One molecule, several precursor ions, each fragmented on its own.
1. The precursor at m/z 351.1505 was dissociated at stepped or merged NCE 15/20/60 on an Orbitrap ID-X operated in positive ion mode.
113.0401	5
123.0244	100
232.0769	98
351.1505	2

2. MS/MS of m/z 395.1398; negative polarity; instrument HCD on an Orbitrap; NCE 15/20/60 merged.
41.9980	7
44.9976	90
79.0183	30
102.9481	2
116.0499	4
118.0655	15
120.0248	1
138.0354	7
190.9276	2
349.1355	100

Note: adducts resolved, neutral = 350.1432 from 351.1505 as [M+H]+; 350.1416 from 395.1398 as [M+HCOO]-.
1. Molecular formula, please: C21H19FN2O2
2. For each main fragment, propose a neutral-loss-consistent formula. from the [M+HCOO]- precursor, 349.1355 C21H18FN2O2-, 118.0655 C8H8N-, 116.0499 C8H6N-, 79.0183 C5H3O-, 41.9980 CNO-
3. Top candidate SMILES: O=C(NCC(c1ccco1)N1CCc2ccccc21)c1cccc(F)c1
